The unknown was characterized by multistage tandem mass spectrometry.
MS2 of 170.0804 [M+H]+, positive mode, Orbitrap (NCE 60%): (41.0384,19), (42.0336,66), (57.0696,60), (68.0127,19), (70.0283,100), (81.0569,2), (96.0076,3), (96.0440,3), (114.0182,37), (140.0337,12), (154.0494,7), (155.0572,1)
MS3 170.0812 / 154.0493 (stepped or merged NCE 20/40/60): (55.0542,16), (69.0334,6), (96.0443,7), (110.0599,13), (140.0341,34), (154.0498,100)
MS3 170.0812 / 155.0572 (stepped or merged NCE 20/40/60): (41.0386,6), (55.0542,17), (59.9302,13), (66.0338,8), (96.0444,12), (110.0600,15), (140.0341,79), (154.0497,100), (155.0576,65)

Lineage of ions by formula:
C8H12NO3+, minus CH4 gives C7H8NO3+
C8H12NO3+, minus CH3 gives C7H9NO3+
1. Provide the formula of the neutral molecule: C8H11NO3
2. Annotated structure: c1nc(C(C)(C)C)oc1C(=O)O
